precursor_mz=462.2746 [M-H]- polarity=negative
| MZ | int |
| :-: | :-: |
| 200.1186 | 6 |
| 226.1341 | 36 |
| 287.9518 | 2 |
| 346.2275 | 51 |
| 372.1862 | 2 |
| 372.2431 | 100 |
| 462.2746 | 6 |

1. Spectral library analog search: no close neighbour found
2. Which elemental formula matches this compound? C28H37N3O3
3. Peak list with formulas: 372.2431 C25H30N3-, 346.2275 C23H28N3-, 226.1341 C14H16N3-, 200.1186 C12H14N3-
4. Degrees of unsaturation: 12
5. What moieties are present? carboxylic acid, tertiary amine, benzene ring, piperidine, imidazole
6. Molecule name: Bilastine
7. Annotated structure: CCOCCn1c(C2CCN(CCc3ccc(C(C)(C)C(=O)O)cc3)CC2)nc2ccccc21
8. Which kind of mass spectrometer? Orbitrap ID-X
9. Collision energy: 20% (normalized)
